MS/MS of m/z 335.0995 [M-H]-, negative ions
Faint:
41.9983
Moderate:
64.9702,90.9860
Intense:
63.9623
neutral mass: 336.1068
formula: C12H18F2N4O3S
fragments: 90.9860 C2H3O2S-, 64.9702 HO2S-, 63.9623 O2S-
diagnostic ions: 41.9983 = cyanate
groups: sulfone; urea; pyrazole
name: N-[1-(2,2-difluoroethyl)-1H-pyrazol-4-yl]-7-methyl-1,1-dioxo-1lambda6,4-thiazepane-4-carboxamide
smiles: CC1CCN(C(=O)Nc2cnn(CC(F)F)c2)CCS1(=O)=O
instrument: Orbitrap ID-X
collision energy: 60% (normalized)
